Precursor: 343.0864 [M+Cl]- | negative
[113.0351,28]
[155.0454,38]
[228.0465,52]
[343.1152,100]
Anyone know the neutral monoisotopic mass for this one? 308.1172. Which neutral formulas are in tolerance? C13H19F3N2OS (-0.1 ppm), C15H17FN2O4 (-0.8 ppm), C17H21ClO3 (-3.0 ppm); 23 CHNOPSFCl formulas within 5 ppm. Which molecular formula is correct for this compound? C15H17FN2O4. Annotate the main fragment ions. 113.0351 C4H5N2O2-. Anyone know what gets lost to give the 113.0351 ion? C11H12ClFO2. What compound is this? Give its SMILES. COC(CNC(=O)CN1C(=O)CCC1=O)c1cccc(F)c1. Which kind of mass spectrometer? Orbitrap ID-X. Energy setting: 20% (normalized).
